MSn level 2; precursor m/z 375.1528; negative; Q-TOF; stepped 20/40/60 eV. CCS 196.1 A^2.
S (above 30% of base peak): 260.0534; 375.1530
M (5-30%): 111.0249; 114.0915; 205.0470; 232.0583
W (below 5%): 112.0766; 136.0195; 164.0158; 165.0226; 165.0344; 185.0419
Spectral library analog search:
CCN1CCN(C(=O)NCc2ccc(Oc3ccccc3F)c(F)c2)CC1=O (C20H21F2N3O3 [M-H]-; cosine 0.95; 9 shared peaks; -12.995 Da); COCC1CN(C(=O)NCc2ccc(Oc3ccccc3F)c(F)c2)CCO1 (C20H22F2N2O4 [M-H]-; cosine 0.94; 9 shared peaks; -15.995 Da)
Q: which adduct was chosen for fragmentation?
[M-H]-
Which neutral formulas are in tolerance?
C20H22F2N2O3 (+0.6 ppm), C20H22F6 (-6.6 ppm), C19H30Cl2O3 (+7.6 ppm), C18H30FO3PS (-9.7 ppm); 93 CHNOPSFCl formulas within 10 ppm
Elemental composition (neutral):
C20H22F2N2O3
Putative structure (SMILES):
CCC1COCCN1C(=O)NCc1ccc(Oc2ccccc2F)c(F)c1
Identify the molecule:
3-ethyl-N-{[3-fluoro-4-(2-fluorophenoxy)phenyl]methyl}morpholine-4-carboxamide
